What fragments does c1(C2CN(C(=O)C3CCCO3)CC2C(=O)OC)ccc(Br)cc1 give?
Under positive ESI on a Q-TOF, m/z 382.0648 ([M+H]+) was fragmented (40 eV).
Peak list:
abundant, above 30% of base peak: 252.0035 [C11H11BrNO+], 284.0281 [C12H15BrNO2+], 128.0633 [C10H8+], 144.0577 [C10H8O+], 71.0500 [C4H7O+] | less abundant, 5-30%: 222.9785 [C10H8BrO+], 116.0620 [C9H8+], 255.0030 [C11H12BrO2+], 206.9811 [C10H8Br+], 168.9657 [C7H6Br+], 224.0094 [C10H11BrN+] | low abundance, below 5%: 130.0660
Ion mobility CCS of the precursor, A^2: 181.6
